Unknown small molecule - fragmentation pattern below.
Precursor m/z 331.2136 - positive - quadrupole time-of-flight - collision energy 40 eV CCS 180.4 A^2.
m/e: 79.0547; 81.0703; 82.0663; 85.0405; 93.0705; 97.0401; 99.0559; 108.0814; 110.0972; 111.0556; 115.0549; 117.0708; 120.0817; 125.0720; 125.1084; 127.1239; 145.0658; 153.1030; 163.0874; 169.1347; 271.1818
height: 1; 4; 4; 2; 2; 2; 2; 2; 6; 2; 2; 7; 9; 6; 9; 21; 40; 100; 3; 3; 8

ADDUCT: [M+H]+
FRAGMENTS: 153.1030 C8H13N2O+, 145.0658 C10H9O+, 127.1239 C7H15N2+
FORMULA: C18H26N4O2
RDBE: 8
GROUPS: amide; secondary amine; urea; benzene ring; pyrrolidine
SMILES: Cc1ccccc1C(CC(=O)N1C2CCNCC1CC2)NC(N)=O
NAME: (3-{3,9-diazabicyclo[4.2.1]nonan-9-yl}-1-(2-methylphenyl)-3-oxopropyl)urea
